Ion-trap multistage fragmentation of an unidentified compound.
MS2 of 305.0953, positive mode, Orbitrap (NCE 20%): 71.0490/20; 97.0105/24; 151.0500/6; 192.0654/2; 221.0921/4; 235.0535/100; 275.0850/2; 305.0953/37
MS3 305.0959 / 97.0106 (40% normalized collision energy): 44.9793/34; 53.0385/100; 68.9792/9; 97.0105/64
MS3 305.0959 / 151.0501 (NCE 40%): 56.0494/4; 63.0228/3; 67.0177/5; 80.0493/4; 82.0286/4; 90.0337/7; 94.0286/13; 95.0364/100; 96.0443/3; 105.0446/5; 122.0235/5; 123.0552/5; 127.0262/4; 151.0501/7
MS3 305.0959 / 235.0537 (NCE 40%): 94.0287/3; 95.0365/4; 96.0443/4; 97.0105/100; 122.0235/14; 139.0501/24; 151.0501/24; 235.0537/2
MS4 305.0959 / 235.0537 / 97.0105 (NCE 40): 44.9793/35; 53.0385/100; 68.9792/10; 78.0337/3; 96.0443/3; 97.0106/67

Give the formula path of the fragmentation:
C15H17N2O3S+, minus C10H12N2O3 gives C5H5S+
C15H17N2O3S+, minus C8H10OS gives C7H7N2O2+
C15H17N2O3S+, minus C4H6O gives C11H11N2O2S+, minus C6H6N2O2 gives C5H5S+
1. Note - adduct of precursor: [M+H]+
2. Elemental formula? C15H16N2O3S
3. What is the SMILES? C1COCC1Oc1cc(C(=O)NCc2cccs2)ccn1
